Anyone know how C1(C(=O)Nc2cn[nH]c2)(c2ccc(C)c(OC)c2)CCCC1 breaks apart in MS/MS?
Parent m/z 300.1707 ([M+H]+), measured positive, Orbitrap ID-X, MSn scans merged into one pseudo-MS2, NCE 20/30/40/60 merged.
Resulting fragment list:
67.0541 = 184; 77.0385 = 53; 79.0542 = 105; 91.0542 = 296; 92.0620 = 61; 95.0491 = 129; 103.0542 = 98; 105.0698 = 163; 120.0570 = 103; 135.0803 = 999; 189.1274 = 787; 300.1708 = 228
